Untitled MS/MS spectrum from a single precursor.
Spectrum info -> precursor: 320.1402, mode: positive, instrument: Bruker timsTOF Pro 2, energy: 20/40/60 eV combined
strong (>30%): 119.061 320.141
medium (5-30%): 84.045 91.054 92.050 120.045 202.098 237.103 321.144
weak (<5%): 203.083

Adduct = [M+H]+
Fragments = 202.098 C11H12N3O+; 92.050 C6H6N+; 91.054 C7H7+
Diagnostic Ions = 91.054 = benzyl/tropylium
Formula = C19H17N3O2
Rdbe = 13
Groups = amide, benzene ring, pyrimidine
Smiles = Cc1cc(=O)[nH]c(-c2ccc(NC(=O)Cc3ccccc3)cc2)n1
